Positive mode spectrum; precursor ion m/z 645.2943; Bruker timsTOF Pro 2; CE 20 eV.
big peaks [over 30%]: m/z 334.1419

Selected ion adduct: [2M+Na]+. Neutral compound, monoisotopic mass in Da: 311.1521. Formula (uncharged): C19H21NO3. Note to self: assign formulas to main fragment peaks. 334.1419 C19H21NNaO3+.
